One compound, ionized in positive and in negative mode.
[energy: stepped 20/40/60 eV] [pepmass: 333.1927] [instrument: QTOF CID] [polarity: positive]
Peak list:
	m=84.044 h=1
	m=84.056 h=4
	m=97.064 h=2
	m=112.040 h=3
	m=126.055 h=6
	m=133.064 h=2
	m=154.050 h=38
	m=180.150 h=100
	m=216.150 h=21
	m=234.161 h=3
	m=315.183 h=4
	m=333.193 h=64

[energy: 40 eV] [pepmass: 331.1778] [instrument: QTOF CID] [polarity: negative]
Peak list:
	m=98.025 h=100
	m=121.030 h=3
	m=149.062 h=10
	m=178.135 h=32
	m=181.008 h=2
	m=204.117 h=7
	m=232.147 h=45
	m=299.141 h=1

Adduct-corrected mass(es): 332.1854 from 333.1927 as [M+H]+; 332.1851 from 331.1778 as [M-H]-.
Q: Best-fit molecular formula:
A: C17H24N4O3
Q: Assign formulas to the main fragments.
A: from the [M+H]+ precursor, 315.183 C17H23N4O2+; 216.150 C13H18N3+; 180.150 C10H18N3+; 154.050 C7H8NO3+; 126.055 C6H8NO2+
Q: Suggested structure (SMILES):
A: O=C(CCN1C(=O)CCC1=O)Nc1cc(CC2CCCCC2)n[nH]1
